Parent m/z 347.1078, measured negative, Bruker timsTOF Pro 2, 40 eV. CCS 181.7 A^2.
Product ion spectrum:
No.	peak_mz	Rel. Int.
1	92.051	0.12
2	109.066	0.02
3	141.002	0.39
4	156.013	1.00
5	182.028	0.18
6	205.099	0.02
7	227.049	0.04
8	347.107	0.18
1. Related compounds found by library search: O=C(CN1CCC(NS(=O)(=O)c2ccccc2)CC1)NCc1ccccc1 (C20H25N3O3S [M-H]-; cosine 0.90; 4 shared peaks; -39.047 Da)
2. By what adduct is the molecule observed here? [M-H]-
3. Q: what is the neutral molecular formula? C17H20N2O4S
4. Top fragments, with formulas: 182.028 C8H8NO2S-, 156.013 C6H6NO2S-, 141.002 C6H5O2S-
5. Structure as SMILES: CC(NS(=O)(=O)c1ccccc1)C(=O)NC1CCCc2occc21
